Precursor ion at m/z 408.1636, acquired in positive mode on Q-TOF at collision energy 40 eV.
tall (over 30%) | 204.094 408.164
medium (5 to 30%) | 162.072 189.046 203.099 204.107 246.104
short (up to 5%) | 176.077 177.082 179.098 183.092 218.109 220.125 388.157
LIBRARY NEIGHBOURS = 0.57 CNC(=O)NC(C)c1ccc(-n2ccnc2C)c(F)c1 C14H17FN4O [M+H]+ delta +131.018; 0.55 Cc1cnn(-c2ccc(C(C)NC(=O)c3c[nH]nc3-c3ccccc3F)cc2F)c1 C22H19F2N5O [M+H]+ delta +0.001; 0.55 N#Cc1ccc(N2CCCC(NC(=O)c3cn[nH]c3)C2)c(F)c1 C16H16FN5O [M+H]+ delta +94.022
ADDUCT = [M+H]+
CANDIDATE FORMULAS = C22H19F2N5O (+1.4 ppm), C15H32Cl2FN3O2S (-3.2 ppm), C18H26N5O2PS (+4.5 ppm), C21H27ClFN3S (-8.6 ppm); 129 CHNOPSFCl formulas within 10 ppm
FORMULA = C22H19F2N5O
PRECURSOR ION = C22H20F2N5O+
GROUPS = amide; benzene ring; imidazole; pyrazole; aryl fluoride
SMILES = Cc1nccn1-c1ccc(C(C)NC(=O)c2c[nH]nc2-c2ccccc2F)cc1F
